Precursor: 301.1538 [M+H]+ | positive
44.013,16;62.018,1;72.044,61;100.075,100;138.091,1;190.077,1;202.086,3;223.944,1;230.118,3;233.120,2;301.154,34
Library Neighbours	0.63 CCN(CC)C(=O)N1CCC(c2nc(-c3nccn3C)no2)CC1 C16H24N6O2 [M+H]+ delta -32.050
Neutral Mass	300.1474
Candidate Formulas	C12H21ClN6O (0.0 ppm), C11H21N6O2P (+0.5 ppm), C10H17FN8O2 (+2.2 ppm), C17H20N2O3 (-2.9 ppm), C8H22FN6O3P (-3.3 ppm); 15 CHNOPSFCl formulas within 5 ppm
Formula	C17H20N2O3
Smiles	O(C(=O)N(CC)CC)c1cc(=O)n2c3c(cccc13)CCC2
Instrument	Orbitrap ID-X
Collision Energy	NCE 20/30/60 merged
